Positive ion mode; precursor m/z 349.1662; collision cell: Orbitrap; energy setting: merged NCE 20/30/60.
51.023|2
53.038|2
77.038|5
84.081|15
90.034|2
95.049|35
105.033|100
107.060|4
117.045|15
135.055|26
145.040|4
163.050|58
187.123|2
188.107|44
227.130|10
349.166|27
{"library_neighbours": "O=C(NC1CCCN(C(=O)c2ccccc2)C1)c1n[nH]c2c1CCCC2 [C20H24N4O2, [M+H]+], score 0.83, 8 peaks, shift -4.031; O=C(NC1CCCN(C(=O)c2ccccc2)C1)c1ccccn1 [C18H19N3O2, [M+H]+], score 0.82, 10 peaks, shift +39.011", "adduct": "[M+H]+", "neutral_mass": "348.1586", "formula": "C20H20N4O2", "fragments": "227.130 C13H15N4+; 188.107 C12H14NO+; 135.055 C7H7N2O+; 117.045 C7H5N2+; 105.033 C7H5O+; 95.049 C6H7O+; 84.081 C5H10N+; 77.038 C6H5+"}
